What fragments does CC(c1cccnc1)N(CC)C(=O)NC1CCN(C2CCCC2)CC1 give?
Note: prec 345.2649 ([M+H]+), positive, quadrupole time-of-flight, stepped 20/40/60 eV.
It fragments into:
strong (>30%): 345.2650 195.1498 106.0657
medium (5-30%): 152.1445 84.0811 127.0872
weak (<5%): 78.0348 77.0394
